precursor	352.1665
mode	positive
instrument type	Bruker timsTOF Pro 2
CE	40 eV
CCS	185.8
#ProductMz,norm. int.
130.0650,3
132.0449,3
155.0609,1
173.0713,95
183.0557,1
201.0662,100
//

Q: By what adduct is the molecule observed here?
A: [M+H]+
Q: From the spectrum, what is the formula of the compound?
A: C20H21N3O3
Q: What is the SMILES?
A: Cc1ccc(OCCNC(=O)CCc2nc3ccccc3c(=O)[nH]2)cc1
